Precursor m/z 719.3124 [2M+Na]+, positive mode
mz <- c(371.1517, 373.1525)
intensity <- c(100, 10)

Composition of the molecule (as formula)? C17H24N4O2S. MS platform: Bruker timsTOF Pro 2. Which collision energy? 20 eV. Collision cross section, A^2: 257.1.
